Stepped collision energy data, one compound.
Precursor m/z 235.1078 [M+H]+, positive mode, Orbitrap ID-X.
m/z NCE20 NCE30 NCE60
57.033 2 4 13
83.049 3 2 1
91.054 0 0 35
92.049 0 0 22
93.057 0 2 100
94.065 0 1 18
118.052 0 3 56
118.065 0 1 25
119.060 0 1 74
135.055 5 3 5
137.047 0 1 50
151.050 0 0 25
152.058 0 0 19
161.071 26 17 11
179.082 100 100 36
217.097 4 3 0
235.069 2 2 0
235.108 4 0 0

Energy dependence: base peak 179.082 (C9H11N2O2+) at low CE -> 93.057 (C6H7N+) at high CE.
Question: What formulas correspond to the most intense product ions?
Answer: 179.082 C9H11N2O2+; 161.071 C9H9N2O+; 152.058 C7H8N2O2+; 151.050 C7H7N2O2+; 137.047 C7H7NO2+; 119.060 C7H7N2+; 118.065 C8H8N+; 118.052 C7H6N2+
Question: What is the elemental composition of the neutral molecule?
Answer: C12H14N2O3
Question: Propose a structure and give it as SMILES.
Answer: CC1Nc2ccc(C(=O)O)cc2NC(=O)C1C
